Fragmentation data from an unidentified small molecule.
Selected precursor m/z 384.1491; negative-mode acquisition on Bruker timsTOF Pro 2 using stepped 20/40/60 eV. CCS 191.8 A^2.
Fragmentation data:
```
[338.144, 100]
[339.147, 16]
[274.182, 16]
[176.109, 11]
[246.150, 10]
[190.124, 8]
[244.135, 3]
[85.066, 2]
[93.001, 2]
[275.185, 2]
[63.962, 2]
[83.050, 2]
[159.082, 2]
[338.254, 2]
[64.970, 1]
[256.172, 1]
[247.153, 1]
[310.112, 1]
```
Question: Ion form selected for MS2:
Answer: [M+HCOO]-
Question: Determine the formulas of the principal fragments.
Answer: 338.144 C17H24NO4S-; 274.182 C17H24NO2-; 176.109 C11H14NO-
Question: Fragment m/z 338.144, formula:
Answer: C17H24NO4S-
Question: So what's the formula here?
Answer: C17H25NO4S
Question: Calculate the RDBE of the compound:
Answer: 6
Question: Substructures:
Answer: amide; alcohol; benzene ring
Question: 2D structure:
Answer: CCc1ccc(CCC(=O)NCC2(O)CCS(=O)(=O)CC2)cc1
Question: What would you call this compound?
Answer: 3-(4-ethylphenyl)-N-[(4-hydroxy-1,1-dioxo-1lambda6-thian-4-yl)methyl]propanamide
